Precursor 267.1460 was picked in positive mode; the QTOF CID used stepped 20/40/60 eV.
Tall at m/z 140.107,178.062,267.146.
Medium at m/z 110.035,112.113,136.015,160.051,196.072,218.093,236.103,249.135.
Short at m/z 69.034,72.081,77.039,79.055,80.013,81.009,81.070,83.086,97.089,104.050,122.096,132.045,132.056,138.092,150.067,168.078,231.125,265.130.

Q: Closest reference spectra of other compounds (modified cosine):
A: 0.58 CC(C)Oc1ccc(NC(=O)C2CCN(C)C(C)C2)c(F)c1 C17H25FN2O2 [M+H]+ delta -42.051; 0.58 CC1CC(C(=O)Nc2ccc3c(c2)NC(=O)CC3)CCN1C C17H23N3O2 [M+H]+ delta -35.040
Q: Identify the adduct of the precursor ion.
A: [M+H]+
Q: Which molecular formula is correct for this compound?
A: C12H18N4O3
Q: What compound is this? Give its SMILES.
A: CCC1C(C(=O)Nc2cc(C(=O)O)[nH]n2)CCN1C
